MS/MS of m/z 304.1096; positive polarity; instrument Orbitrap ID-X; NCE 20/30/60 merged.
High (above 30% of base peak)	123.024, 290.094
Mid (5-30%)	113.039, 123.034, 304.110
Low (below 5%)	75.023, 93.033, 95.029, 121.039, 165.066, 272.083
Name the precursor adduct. [M+H]+
Calc. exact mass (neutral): 303.1019
Parent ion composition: C15H15FN3O3+
Which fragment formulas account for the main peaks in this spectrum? 290.094 C14H13FN3O3+, 272.083 C14H11FN3O2+, 123.024 C7H4FO+
Ion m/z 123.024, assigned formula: C7H4FO+
Can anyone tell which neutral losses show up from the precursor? CH4O (methanol) to 272.083
Which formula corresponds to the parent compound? C15H14FN3O3
IHD? 10
Detected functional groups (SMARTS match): ester; amide; methoxy; benzene ring; pyrazole; aryl fluoride
Q: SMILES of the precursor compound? COC(=O)c1n[nH]c2c1CN(C(=O)c1ccccc1F)CC2
